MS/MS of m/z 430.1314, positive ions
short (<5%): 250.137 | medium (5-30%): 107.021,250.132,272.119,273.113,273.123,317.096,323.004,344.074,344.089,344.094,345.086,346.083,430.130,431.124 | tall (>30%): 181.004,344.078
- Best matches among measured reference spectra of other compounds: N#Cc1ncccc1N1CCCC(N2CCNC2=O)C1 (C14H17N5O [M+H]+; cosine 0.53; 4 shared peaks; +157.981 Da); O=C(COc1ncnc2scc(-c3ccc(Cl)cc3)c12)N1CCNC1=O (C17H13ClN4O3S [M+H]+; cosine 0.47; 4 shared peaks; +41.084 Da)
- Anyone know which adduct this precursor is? [M+Na]+
- Exact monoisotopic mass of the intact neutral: 407.1416
- Neutral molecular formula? C21H21N5O2S
- Candidate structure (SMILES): Cc1ccc(-n2c(SCC(=O)N3CCNC3=O)nnc2-c2ccccc2)cc1C
- Instrument: Bruker timsTOF Pro 2
- Collision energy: 40 eV
- CCS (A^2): 205.2
